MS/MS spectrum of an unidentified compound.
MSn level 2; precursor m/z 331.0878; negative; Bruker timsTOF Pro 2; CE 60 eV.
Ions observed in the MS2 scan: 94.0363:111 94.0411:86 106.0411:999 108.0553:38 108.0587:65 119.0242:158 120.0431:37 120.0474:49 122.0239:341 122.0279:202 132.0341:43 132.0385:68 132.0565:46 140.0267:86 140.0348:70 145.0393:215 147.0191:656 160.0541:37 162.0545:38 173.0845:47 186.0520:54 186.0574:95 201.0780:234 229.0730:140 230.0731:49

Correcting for [M-H]-, the parent compound comes out at 331.0878 + 1.0073 = 332.0951 Da.
Formula: C15H16N4O3S, +2.3 ppm, RDBE 10 (one of 81 candidates at 10 ppm).
How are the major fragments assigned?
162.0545 C9H8NO2-, loss of C6H7N3OS
122.0239 C6H4NO2-, loss of C9H11N3OS
108.0553 C5H6N3-, loss of C10H9NO3S
106.0411 C5H4N3-, loss of C10H11NO3S
94.0411 C4H4N3-, loss of C11H11NO3S
Substructure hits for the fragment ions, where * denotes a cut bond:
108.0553 *c1nc(C)cc(N)n1
106.0411 *c1nc(C)cc(N)n1
94.0411 *c1cc(N)nc(*)n1
Pretty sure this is 2-[(4-amino-6-methylpyrimidin-2-yl)sulfanyl]-N-(2,3-dihydro-1,4-benzodioxin-6-yl)acetamide, C15H16N4O3S, SMILES C(=O)(CSc1nc(C)cc(N)n1)Nc1ccc2c(c1)OCCO2.
